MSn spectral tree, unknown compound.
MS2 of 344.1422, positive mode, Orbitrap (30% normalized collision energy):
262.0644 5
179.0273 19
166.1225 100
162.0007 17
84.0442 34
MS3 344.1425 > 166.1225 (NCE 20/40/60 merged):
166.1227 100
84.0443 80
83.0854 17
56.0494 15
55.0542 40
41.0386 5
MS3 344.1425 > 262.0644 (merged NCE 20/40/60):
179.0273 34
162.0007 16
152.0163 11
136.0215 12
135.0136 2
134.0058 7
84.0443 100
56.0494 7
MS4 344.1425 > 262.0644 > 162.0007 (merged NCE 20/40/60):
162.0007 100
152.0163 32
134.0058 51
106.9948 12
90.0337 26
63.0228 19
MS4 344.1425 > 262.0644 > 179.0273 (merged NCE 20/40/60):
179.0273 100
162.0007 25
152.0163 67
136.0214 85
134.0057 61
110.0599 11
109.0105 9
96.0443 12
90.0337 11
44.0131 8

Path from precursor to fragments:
C18H22N3O2S+ -(C8H6N2OS)-> C10H16NO+
C18H22N3O2S+ -(C6H10)-> C12H12N3O2S+ -(C4H8N2O)-> C8H4NOS+
C18H22N3O2S+ -(C6H10)-> C12H12N3O2S+ -(C4H5NO)-> C8H7N2OS+
Question: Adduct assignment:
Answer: [M+H]+
Question: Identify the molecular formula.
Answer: C18H21N3O2S
Question: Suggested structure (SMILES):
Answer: O=C(NC1CC(=O)N(C2CCCCC2)C1)c1cnc2ccsc2c1
